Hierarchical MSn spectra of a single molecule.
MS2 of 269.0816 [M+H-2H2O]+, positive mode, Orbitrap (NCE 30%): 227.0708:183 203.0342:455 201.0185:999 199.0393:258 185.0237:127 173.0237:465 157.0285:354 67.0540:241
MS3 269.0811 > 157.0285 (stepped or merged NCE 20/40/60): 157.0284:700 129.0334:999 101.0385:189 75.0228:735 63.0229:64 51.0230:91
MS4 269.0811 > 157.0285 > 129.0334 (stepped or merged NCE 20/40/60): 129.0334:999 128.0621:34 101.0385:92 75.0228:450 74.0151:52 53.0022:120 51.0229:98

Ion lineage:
C16H13O4+ -(C6H8O2)-> C10H5O2+ -(CO)-> C9H5O+
1. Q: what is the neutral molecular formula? C16H16O6
2. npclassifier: Shikimates and Phenylpropanoids / Coumarins
3. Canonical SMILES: c1cc2cc3ccc(=O)oc3c(OCC(O)C(C)(C)O)c2o1
4. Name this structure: Heraclenol
